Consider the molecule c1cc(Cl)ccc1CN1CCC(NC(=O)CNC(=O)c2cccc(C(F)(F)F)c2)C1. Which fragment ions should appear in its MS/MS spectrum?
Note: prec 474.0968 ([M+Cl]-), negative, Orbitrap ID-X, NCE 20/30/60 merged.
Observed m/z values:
peaks = [(145.0265, 17), (162.0354, 10), (438.1187, 100), (474.0968, 11)]
